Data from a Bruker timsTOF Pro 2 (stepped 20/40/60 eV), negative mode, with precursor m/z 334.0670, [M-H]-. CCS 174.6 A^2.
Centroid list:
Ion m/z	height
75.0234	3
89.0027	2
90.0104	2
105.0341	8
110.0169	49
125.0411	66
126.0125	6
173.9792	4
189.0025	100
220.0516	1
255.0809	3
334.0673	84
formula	C15H14FN3O3S
groups	methoxy, aniline nitrogen, nitrile, sulfonamide, benzene ring, aryl fluoride
smiles	S(=O)(=O)(Nc1cc(C#N)ccc1NC)c1ccc(OC)c(F)c1
